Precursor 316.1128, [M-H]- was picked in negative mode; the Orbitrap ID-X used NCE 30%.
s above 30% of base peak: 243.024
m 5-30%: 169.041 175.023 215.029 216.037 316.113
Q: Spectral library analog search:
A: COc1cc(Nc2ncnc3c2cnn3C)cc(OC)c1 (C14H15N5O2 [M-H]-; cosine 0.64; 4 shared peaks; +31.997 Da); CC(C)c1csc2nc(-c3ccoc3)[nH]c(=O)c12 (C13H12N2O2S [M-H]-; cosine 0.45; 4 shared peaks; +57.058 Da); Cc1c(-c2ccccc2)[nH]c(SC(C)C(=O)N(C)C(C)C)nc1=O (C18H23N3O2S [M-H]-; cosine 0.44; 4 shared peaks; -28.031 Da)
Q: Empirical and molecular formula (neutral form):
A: C16H19N3O2S
Q: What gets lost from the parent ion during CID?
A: C4H11N (diethylamine) to 243.024
Q: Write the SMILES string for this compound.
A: CCN(CC)C(=O)CSc1nc(=O)cc(-c2ccccc2)[nH]1
